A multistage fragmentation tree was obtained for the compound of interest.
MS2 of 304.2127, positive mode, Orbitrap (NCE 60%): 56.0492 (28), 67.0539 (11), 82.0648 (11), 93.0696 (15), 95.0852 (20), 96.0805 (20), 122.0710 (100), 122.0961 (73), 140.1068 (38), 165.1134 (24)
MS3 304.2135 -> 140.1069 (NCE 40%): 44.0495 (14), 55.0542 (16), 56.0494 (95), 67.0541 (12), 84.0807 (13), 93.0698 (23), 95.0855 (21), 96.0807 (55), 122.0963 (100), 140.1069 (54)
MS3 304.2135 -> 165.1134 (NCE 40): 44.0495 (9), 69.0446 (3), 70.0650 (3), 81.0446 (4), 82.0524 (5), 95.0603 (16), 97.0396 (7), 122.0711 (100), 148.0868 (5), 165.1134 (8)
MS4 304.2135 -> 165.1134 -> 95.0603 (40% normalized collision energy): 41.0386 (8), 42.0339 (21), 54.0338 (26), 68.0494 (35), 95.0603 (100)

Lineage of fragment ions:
C16H26N5O+ -(C8H12N4)-> C8H14NO+
C16H26N5O+ -(C8H13NO)-> C8H13N4+ -(C3H6N2)-> C5H7N2+
{"adduct": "[M+H]+", "formula": "C16H25N5O", "smiles": "O=C(CCC1CCNCC1)N1CCN(c2cnccn2)CC1"}
